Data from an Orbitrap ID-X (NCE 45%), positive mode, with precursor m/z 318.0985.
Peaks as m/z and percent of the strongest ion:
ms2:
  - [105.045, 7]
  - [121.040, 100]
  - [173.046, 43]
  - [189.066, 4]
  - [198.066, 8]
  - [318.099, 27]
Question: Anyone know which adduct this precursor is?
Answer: [M+H]+
Question: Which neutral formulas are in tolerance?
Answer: C17H11N5O2 (-0.2 ppm), C11H16ClF4N3O (-1.8 ppm), C14H17F2NO3S (+4.7 ppm); 26 CHNOPSFCl formulas within 5 ppm
Question: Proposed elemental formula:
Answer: C17H11N5O2
Question: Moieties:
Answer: benzene ring; pyridine
Question: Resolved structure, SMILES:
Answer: O=c1ccn(-c2ccccc2)nc1-c1nc(-c2ccncc2)no1
